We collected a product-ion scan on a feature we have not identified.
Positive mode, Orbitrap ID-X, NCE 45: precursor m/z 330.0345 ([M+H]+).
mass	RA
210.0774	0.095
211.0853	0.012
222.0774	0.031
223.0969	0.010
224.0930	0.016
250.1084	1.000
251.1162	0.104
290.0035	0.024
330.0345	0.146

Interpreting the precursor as [M+H]+ gives M = 330.0345 - 1.0073, i.e. 329.0272 Da.
The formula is C14H12BrN5 (-1.2 ppm, RDBE 11).
Reading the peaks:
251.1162 C14H13N5+, loss of a bromine radical (Br)
250.1084 C14H12N5+, loss of hydrogen bromide (BrH)
222.0774 C12H8N5+, loss of C2H5Br
210.0774 C11H8N5+, loss of C3H5Br
Assign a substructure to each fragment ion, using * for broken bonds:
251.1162 *c1ccccc1Nc1ncnc2c1ncn2C1CC1
250.1084 *c1ccccc1Nc1ncnc2c1ncn2C1CC1
210.0774 *c1ccccc1Nc1ncnc2c1ncn2*
So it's Brc1ccccc1Nc1ncnc2c1ncn2C1CC1, which fits C14H12BrN5.
